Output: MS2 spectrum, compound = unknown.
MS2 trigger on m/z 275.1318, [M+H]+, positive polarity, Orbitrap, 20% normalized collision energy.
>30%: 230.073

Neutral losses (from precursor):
C2H7N (dimethylamine or ethylamine) to 230.073
What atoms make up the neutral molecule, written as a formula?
C16H19ClN2
Into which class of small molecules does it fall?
Organoheterocyclic compounds > Pyridines and derivatives > Pheniramines
What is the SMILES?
CN(C)CCC(c1ccc(Cl)cc1)c1ccccn1
What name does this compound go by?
Dexchlorpheniramine
